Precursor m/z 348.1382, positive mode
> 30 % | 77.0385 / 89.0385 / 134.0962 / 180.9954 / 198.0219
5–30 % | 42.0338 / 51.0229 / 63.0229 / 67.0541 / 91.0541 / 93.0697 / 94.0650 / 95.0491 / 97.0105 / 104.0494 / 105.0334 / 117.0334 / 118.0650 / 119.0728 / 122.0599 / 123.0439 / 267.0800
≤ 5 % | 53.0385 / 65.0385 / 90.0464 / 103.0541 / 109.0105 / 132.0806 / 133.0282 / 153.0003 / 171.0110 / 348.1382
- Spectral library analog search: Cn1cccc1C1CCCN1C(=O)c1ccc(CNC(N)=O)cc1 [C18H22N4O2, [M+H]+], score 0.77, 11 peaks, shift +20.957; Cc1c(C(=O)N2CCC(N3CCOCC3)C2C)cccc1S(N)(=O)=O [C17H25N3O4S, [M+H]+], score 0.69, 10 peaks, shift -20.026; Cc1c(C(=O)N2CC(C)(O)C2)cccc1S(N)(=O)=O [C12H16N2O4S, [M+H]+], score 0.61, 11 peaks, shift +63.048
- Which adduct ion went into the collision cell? [M+H]+
- Assigned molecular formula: C17H21N3O3S
- What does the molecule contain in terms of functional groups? amide; sulfonamide; benzene ring; pyrrolidine
- Putative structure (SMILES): Cc1c(C(=O)N2CCCC2c2cccn2C)cccc1S(N)(=O)=O
- Instrument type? Orbitrap ID-X, MSn scans merged into one pseudo-MS2
- Which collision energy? stepped or merged NCE 20/30/40/60
